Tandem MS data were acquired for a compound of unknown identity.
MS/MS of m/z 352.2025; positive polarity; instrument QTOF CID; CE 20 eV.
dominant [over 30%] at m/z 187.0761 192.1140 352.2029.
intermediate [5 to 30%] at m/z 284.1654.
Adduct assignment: [M+H]+. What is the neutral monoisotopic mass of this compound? 351.1947. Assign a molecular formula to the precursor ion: C21H26N3O2+. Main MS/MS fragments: 284.1654 C18H22NO2+; 192.1140 C10H14N3O+; 187.0761 C12H11O2+. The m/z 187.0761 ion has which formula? C12H11O2+. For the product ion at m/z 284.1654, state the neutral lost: C3H4N2. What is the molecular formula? C21H25N3O2. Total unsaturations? 11. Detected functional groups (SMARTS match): amide; benzene ring; piperidine; furan; pyrazole. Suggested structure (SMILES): Cc1ccc(C)c2c(C)c(C(=O)N3CCC(Cn4cccn4)CC3)oc12.
